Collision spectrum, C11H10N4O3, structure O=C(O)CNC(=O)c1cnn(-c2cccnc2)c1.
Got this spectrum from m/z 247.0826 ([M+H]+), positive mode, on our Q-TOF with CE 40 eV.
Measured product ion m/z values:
145.040:999 172.051:152 79.042:109 144.056:104 105.045:79 121.040:74 201.078:72 78.034:60 117.045:50 119.061:27 94.053:27 190.062:23 146.071:23 95.061:21
